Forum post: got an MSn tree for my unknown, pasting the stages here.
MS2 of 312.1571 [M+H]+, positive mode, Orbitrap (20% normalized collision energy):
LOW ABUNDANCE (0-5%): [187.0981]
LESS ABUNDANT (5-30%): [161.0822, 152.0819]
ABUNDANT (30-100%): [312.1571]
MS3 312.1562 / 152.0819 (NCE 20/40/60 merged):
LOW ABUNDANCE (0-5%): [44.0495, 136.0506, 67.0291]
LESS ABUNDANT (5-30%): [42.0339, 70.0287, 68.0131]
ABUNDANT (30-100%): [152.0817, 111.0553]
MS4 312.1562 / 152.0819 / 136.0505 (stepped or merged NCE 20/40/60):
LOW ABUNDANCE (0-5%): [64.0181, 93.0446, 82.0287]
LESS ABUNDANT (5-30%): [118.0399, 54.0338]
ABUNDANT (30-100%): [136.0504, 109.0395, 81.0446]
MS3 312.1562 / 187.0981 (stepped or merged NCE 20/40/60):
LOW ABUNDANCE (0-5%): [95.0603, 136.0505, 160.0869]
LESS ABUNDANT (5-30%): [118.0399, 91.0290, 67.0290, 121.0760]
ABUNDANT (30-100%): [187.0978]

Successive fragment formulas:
C15H18N7O+, minus C8H8N4 gives C7H10N3O+, minus CH4 gives C6H6N3O+
C15H18N7O+, minus C5H7N3O gives C10H11N4+
- MolecularFormula: C15H17N7O
- Predicted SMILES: COc1cc(N2CCN(c3ccn4nccc4n3)CC2)ncn1
